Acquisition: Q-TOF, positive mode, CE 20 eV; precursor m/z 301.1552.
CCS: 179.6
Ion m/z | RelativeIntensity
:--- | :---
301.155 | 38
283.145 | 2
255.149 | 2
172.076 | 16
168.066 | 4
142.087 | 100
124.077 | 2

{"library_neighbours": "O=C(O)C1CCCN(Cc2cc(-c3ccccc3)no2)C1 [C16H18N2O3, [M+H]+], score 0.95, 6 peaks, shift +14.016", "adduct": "[M+H]+", "neutral_mass": "300.1474", "candidate_formulas": "C17H20N2O3 (+1.8 ppm), C15H22F2N2S (+2.5 ppm), C12H21ClN6O (+4.6 ppm); 33 CHNOPSFCl formulas within 10 ppm", "formula": "C17H20N2O3", "groups": "carboxylic acid; tertiary amine; benzene ring; piperidine", "smiles": "Cc1ccc(-c2cc(CN3CCCC(C(=O)O)C3)on2)cc1"}
